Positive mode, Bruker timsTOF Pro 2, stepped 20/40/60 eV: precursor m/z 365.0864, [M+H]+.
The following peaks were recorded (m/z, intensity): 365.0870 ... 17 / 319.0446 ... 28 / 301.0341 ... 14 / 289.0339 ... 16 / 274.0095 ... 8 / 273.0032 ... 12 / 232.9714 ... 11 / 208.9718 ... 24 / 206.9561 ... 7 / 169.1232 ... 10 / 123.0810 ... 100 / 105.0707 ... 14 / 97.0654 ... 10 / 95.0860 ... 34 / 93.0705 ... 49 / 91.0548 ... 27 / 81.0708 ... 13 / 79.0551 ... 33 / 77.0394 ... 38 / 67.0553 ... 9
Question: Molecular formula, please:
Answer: C17H21BrN2O2
Question: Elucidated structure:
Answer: CCOC1CC(Nc2ccc(Br)cc2C#N)C12CCOCC2
